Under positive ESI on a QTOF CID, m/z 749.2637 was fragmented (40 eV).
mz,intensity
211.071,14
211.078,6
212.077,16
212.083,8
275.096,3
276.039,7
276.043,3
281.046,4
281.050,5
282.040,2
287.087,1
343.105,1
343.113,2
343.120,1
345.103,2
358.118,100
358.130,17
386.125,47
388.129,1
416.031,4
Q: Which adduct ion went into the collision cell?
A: [2M+Na]+
Q: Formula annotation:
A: C16H21N5O3S
Q: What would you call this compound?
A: N-{3-[(cyclohexanesulfonyl)methyl]phenyl}-2-(1H-1,2,3,4-tetrazol-1-yl)acetamide
Q: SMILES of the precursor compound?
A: O=C(Cn1cnnn1)Nc1cccc(CS(=O)(=O)C2CCCCC2)c1
